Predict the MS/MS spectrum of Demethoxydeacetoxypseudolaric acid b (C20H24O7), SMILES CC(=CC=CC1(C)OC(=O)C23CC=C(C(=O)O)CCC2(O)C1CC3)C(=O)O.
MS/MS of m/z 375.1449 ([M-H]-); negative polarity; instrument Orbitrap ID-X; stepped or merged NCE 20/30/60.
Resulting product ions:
44.998 = 999
59.013 = 125
71.013 = 69
89.024 = 164
109.065 = 167
119.034 = 69
153.055 = 541
154.063 = 138
177.091 = 53
179.055 = 192
225.164 = 60
243.174 = 65
269.154 = 122
287.164 = 276
331.154 = 60
375.146 = 117
